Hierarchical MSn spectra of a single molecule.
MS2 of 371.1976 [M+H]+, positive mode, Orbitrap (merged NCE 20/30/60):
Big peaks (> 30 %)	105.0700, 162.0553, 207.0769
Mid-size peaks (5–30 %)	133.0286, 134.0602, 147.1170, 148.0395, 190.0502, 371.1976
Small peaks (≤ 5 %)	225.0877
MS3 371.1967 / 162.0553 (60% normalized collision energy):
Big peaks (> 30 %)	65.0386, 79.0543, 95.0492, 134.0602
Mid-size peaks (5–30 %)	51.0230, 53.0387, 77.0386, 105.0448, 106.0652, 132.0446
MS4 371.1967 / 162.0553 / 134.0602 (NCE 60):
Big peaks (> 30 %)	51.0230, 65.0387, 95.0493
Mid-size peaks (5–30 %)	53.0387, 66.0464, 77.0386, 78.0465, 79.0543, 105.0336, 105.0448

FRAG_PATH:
C21H27N2O4+, minus C12H19NO2 gives C9H8NO2+, minus CO gives C8H8NO+
What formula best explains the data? C21H26N2O4
Can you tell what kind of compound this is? Organoheterocyclic compounds > Benzoxazines > Benzoxazinones
Identify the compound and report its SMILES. Cc1ccccc1CC(C)(C)NCC(O)c1ccc(O)c2c1OCC(=O)N2
